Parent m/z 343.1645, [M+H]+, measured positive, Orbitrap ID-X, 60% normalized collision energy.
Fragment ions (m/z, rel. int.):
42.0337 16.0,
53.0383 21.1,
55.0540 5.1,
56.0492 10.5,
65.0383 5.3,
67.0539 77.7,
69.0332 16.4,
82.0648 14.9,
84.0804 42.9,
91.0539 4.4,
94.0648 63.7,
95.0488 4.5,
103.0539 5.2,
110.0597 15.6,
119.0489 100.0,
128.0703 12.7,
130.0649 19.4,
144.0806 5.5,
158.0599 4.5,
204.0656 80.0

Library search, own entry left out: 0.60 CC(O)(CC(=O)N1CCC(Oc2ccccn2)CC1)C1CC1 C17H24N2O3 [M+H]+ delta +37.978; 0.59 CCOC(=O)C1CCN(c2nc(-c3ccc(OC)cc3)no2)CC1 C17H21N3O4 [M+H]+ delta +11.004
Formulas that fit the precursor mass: C11H26N4O6S (-0.2 ppm), C19H22N2O4 (-2.1 ppm), C19H25ClF2O (+3.0 ppm), C10H21F3N8S (+3.0 ppm); 27 CHNOPSFCl formulas within 5 ppm
Neutral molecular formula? C19H22N2O4
Major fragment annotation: 94.0648 C6H8N+; 84.0804 C5H10N+; 67.0539 C5H7+
Any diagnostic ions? 84.0804 = tetrahydropyridinium (piperidine type)
IHD? 10
Proposed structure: CCOC(=O)C1CCCN(C(=O)c2cc(-c3ccc(C)cc3)on2)C1
Compound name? ethyl 1-[5-(4-methylphenyl)-1,2-oxazole-3-carbonyl]piperidine-3-carboxylate
